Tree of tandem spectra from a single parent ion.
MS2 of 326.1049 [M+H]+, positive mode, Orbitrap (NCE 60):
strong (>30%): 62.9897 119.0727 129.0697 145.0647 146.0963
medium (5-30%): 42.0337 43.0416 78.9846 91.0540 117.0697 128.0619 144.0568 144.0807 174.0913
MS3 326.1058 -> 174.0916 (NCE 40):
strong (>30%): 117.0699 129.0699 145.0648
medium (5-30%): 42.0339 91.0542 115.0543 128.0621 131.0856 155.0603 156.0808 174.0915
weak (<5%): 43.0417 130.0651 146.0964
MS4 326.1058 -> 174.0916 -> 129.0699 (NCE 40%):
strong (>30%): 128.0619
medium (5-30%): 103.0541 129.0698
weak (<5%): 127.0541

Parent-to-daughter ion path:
C15H20NO5S+ -(C4H8O4S)-> C11H12NO+ -(CH3NO)-> C10H9+
Q: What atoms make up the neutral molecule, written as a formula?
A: C15H19NO5S
Q: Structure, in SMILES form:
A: CC(C(=O)N1CC(C(=O)O)C(c2ccccc2)C1)S(C)(=O)=O
